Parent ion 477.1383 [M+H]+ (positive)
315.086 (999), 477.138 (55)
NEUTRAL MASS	476.1319
CANDIDATE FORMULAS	C21H27Cl2F5O2 (+0.4 ppm), C23H24O11 (-1.8 ppm), C14H26FN4O11P (-2.0 ppm); 197 CHNOPSFCl formulas within 5 ppm
FORMULA	C23H24O11
CLASS	Phenylpropanoids and polyketides > Flavonoids
NP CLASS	Shikimates and Phenylpropanoids > Flavonoids
SMILES	O(C)c1c(OC2OC(CO)C(O)C(O)C2O)cc2oc(-c3ccc(OC)cc3)cc(=O)c2c1O
NAME	linaroside
REPORTED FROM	Linaria sessilis, Linaria kokanica, Lantana camara, Linaria kurdica
INSTRUMENT	Orbitrap ID-X
COLLISION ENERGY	NCE 15%
